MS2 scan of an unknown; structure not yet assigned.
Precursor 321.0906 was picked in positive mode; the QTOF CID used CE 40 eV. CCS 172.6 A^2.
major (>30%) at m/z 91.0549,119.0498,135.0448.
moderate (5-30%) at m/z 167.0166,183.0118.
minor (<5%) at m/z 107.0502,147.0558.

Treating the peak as [M+H]+ leaves a neutral of 321.0906 - 1.0073 = 320.0833 Da.
Accurate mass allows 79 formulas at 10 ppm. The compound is C15H16N2O4S (+0.8 ppm, 9 rings plus double bonds).
Proposed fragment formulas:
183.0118 C8H7O3S+, loss of C7H10N2O
167.0166 C8H7O2S+, loss of C7H10N2O2
119.0498 C8H7O+, loss of C7H10N2O3S
107.0502 C7H7O+, loss of C8H10N2O3S
91.0549 C7H7+, loss of C8H10N2O4S; benzyl/tropylium
Correct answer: Cc1noc(C2CC2)c1NS(=O)(=O)c1ccc2c(c1)CCO2 with formula C15H16N2O4S
